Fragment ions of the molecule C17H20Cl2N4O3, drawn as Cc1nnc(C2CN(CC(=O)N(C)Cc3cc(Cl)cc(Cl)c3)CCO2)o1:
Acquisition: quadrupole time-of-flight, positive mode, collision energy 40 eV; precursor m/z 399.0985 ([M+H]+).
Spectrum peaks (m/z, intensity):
98.0605:69 111.0557:34 141.0663:2 158.9765:3 182.0927:100 315.0668:4
